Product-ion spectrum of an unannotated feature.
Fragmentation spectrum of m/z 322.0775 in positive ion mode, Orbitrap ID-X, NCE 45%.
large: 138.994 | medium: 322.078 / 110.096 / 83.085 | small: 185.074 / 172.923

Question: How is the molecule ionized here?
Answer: [M+H]+
Question: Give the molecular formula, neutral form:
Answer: C15H16ClN3OS
Question: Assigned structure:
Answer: O=C(Nc1nnc(C2CCCCC2)s1)c1ccc(Cl)cc1
